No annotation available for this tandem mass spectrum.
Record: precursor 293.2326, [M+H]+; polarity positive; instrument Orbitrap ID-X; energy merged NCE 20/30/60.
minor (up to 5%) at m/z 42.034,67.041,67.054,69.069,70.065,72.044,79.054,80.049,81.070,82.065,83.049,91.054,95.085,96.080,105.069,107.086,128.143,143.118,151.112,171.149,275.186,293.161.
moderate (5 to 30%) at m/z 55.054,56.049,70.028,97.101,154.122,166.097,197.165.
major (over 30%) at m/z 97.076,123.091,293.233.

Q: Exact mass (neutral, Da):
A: 292.2263
Q: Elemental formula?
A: C16H28N4O
Q: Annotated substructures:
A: urea, pyrazole
Q: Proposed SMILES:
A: Cc1c(C(C)NC(=O)N(C)CC2CCCCC2)cnn1C
